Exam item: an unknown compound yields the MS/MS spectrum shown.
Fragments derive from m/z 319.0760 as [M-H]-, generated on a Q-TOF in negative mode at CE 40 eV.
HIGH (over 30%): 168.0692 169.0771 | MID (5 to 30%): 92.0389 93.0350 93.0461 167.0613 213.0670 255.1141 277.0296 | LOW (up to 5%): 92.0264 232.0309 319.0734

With [M-H]- as the ion type, we get M = 319.0760 + 1.0073 = 320.0833.
Formula: C15H16N2O4S, +0.6 ppm, RDBE 9 (one of 79 candidates at 10 ppm).
Breaking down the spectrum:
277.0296 C12H9N2O4S-, loss of propene (C3H6)
93.0461 C5H5N2-, loss of C10H10O4S
93.0350 C6H5O-, loss of C9H10N2O3S
92.0389 C5H4N2-, loss of C10H11O4S
Everything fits CCCOC(=O)c1ccc(S(=O)(=O)Nc2ccncc2)cc1, a C15H16N2O4S molecule.
